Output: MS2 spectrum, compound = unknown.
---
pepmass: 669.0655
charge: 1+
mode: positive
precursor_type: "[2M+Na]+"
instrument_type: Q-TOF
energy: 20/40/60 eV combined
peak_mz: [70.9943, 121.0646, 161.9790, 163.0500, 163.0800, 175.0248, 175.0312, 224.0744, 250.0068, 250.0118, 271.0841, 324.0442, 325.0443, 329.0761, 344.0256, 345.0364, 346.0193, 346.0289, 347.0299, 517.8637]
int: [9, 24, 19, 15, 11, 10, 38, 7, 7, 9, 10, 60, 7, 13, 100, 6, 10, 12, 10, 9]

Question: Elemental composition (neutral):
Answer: C15H14ClNO3S
Question: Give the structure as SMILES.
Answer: COC(=O)CC(NC(=O)c1sccc1Cl)c1ccccc1
Question: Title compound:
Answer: methyl 3-[(3-chlorothiophen-2-yl)formamido]-3-phenylpropanoate
